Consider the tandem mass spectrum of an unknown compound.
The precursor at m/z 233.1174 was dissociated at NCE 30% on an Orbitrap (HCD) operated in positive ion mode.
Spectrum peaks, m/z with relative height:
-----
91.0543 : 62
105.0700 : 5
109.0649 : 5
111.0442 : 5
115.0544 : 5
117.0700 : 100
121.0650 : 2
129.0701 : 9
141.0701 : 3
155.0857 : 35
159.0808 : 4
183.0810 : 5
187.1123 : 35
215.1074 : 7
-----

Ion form [M+H]+; neutral M computed as 233.1174 - 1.0073 = 232.1101.
Formula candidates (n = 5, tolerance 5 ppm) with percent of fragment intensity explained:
C14H16O3 +0.8 ppm, 98%
C12H18F2S +1.7 ppm, 24%
C7H16N6OS -2.2 ppm, 26%
m/z 117.0700 cannot arise from C7H16N6OS, but from C14H16O3 it is readily C9H9+.
Selected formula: C14H16O3 (error +0.8 ppm, RDBE 7).
Assign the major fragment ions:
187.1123 C13H15O+, loss of formic acid (or H2O + CO) (CH2O2)
155.0857 C12H11+, loss of C2H6O3
129.0701 C10H9+, loss of C4H8O3
117.0700 C9H9+, loss of C5H8O3
91.0543 C7H7+, loss of C7H10O3; benzyl/tropylium
Substructure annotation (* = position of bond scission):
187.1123 *C=C(CC(*)CCc1ccccc1)OC
129.0701 *CC(*)CCc1ccccc1
117.0700 *C(*)CCc1ccccc1
91.0543 *Cc1ccccc1
Result: Dihydrokavain | C14H16O3 | COC1=CC(=O)OC(CCc2ccccc2)C1
State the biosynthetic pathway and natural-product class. Shikimates and Phenylpropanoids / Styrylpyrones / Kavalactones and derivatives
Top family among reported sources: Piperaceae
